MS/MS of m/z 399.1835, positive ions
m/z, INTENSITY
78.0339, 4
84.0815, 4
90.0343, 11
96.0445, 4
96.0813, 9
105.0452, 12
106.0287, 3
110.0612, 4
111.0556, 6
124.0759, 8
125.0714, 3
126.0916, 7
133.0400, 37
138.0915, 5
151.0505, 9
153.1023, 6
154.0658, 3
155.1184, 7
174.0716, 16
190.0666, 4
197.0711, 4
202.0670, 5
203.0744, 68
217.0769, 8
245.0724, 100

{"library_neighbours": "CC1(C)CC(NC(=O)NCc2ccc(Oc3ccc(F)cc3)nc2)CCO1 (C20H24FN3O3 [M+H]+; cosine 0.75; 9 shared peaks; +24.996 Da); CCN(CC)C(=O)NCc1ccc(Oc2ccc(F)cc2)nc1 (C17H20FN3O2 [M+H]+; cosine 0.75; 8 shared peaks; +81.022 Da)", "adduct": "[M+H]+", "candidate_formulas": "C21H23FN4O3 (+2.0 ppm), C19H31N2O3PS (-7.7 ppm), C13H24F2N6O6 (+9.3 ppm), C13H22F4N8O2 (-9.9 ppm); 106 CHNOPSFCl formulas within 10 ppm", "formula": "C21H23FN4O3", "precursor_ion": "C21H24FN4O3+", "fragments": "245.0724 C13H10FN2O2+, 174.0716 C11H9FN+, 133.0400 C7H5N2O+, 105.0452 C6H5N2+, 90.0343 C6H4N+", "smiles": "O=C1C2CCCN(C(=O)NCc3ccnc(Oc4ccc(F)cc4)c3)C2CN1C", "instrument": "Bruker timsTOF Pro 2", "collision_energy": "60 eV", "ccs": "195.6"}
